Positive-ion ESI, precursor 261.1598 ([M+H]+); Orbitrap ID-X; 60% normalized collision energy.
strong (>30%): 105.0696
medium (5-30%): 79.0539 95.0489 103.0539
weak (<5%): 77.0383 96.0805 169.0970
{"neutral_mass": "260.1525", "formula": "C15H20N2O2", "rdbe": "7", "smiles": "O=C1NCC2(CCN(CCc3ccccc3)CC2)O1", "name": "fenspiride"}
